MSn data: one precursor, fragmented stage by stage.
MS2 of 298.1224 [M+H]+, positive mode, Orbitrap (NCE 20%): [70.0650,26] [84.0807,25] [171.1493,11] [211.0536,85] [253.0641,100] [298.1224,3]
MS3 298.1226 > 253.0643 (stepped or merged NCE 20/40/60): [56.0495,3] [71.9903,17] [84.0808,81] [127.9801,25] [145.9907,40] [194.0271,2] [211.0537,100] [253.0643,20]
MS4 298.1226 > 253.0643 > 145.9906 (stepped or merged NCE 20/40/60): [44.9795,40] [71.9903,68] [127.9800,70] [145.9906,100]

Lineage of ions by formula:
C13H20N3O3S+ -(C2H7N)-> C11H13N2O3S+
1. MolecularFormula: C13H19N3O3S
2. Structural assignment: CCNC(=O)CC1CCCCN1C(=O)c1csc(=O)[nH]1
